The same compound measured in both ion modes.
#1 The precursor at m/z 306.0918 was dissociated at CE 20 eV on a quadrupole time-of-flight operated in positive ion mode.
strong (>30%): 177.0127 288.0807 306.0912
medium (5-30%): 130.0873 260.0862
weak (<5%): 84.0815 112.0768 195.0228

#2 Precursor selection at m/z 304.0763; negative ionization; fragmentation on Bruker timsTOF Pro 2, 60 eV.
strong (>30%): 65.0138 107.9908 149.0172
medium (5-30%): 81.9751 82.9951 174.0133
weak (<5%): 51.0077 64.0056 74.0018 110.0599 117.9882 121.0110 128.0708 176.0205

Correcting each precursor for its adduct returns 305.0845 from 306.0918 as [M+H]+, 305.0836 from 304.0763 as [M-H]-.
Formula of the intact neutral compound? C14H15N3O3S. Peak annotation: from the [M+H]+ precursor, 288.0807 C14H14N3O2S+, 260.0862 C13H14N3OS+, 177.0127 C8H5N2OS+, 130.0873 C6H12NO2+, 112.0768 C6H10NO+. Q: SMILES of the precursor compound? O=C(O)C1CCCN(C(=O)c2cc(-c3cccs3)[nH]n2)C1.
